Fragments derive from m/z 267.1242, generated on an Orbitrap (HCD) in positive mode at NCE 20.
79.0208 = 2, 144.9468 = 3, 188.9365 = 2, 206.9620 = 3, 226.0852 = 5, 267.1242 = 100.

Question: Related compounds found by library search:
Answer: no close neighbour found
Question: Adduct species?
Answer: [M+H]+
Question: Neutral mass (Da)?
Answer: 266.1168
Question: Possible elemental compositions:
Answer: C15H14N4O (+0.6 ppm), C7H15F5N4O (+1.2 ppm), C7H18N6O3S (+3.1 ppm); 8 CHNOPSFCl formulas within 5 ppm
Question: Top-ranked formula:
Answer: C15H14N4O
Question: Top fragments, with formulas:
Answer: 226.0852 C12H10N4O+
Question: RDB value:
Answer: 11
Question: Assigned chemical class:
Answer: Organonitrogen compounds / Amines
Question: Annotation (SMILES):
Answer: Cc1ccnc2c1NC(=O)c1cccnc1N2C1CC1
Question: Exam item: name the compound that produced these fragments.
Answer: 2-cyclopropyl-7-methyl-2,4,9,15-tetrazatricyclo[9.4.0.03,8]pentadeca-1(15),3(8),4,6,9,11,13-heptaen-10-ol
